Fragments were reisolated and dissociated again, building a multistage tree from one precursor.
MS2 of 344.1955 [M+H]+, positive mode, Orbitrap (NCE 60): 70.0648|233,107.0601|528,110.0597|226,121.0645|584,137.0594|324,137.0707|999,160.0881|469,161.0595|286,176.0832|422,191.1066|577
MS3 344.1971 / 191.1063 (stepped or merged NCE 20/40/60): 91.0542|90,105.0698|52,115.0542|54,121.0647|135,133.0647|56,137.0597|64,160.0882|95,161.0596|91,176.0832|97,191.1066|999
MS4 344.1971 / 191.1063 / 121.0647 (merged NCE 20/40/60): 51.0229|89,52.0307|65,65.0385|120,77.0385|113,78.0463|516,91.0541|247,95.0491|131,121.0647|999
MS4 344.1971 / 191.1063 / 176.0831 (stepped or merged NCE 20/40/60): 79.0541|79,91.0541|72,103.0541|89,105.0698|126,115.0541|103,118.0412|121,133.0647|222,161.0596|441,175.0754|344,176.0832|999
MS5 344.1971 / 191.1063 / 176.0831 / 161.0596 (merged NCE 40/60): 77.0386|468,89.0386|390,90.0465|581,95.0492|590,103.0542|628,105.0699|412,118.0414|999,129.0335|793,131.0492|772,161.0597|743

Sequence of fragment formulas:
C19H26N3O3+, minus C7H11N3O gives C12H15O2+, minus C4H6O gives C8H9O+
C19H26N3O3+, minus C7H11N3O gives C12H15O2+, minus CH3 gives C11H12O2+, minus CH3 gives C10H9O2+
{"formula": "C19H25N3O3", "smiles": "COc1ccc(C2CCCN2Cc2n[nH]c3c2COCC3)c(OC)c1"}
